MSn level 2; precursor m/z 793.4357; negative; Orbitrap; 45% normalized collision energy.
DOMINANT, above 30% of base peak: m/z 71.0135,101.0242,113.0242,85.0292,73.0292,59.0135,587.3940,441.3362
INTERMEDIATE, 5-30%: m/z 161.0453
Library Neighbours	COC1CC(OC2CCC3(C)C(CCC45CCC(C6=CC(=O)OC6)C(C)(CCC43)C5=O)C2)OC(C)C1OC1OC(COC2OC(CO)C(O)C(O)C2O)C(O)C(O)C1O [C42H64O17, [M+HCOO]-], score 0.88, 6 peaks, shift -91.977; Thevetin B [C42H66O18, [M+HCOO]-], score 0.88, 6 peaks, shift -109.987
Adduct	[M-H]-
Formula	C42H66O14
Fragments	113.0242 C5H5O3-; 101.0242 C4H5O3-; 71.0135 C3H3O2-
Diagnostic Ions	113.0242 = hexuronic-acid or hexose ring fragment; 59.0135 = acetate or sugar cross-ring ion
Class	Terpene glycosides
Np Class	Terpenoids; Triterpenoids
Smiles	CC1CCC2(C(=O)O)CCC3(C(=O)O)C(=CCC4C5(C)CCC(OC6OC(C)C(O)C(OC7OC(CO)C(O)C(O)C7O)C6O)C(C)(C)C5CCC43C)C2C1C
Name	Quinovic acid glycoside 2
